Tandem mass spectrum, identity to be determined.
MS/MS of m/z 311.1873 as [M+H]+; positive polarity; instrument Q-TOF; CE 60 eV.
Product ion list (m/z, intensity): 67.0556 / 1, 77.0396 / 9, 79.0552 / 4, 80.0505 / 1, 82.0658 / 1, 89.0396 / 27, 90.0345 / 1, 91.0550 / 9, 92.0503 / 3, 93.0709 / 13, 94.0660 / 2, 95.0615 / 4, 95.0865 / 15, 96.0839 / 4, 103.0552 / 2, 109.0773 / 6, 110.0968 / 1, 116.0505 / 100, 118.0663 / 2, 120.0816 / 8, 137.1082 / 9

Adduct [M+H]+ -> M = 311.1873 - 1.0073 = 310.1800 Da
Exam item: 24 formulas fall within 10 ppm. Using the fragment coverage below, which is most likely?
C15H23FN4O2 -1.5 ppm, 98%
C18H22N4O +2.1 ppm, 98%
C11H19FN10 +7.1 ppm, 98%
Peak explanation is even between C18H22N4O and C11H19FN10. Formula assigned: C18H22N4O (+2.1 ppm, RDBE 10).
The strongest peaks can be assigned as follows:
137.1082 C8H13N2+, loss of C10H10N2O
116.0505 C8H6N+, loss of C10H17N3O
95.0865 C7H11+, loss of C11H12N4O
93.0709 C7H9+, loss of C11H14N4O
91.0550 C7H7+, loss of C11H16N4O; benzyl/tropylium
89.0396 C7H5+, loss of C11H18N4O
77.0396 C6H5+, loss of C12H18N4O; phenyl
Here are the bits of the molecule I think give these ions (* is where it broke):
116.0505 *Cc1ccc(C#N)cc1
95.0865 *C1(*)CCCCCC1
91.0550 *Cc1ccc(*)cc1
89.0396 *Cc1ccc(*)cc1
Final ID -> Cc1nc(C2(NCc3ccc(C#N)cc3)CCCCCC2)no1 | C18H22N4O
